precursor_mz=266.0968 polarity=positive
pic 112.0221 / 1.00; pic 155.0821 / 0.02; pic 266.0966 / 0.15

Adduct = [M+H]+
Formula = C12H15N3O2S
Groups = amide, thiazole
Smiles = CC(C)c1cc(C(=O)NC(C)c2nccs2)on1
Name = 3-(propan-2-yl)-N-[(1S)-1-(1,3-thiazol-2-yl)ethyl]-1,2-oxazole-5-carboxamide
Instrument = Bruker timsTOF Pro 2
Collision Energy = 20 eV
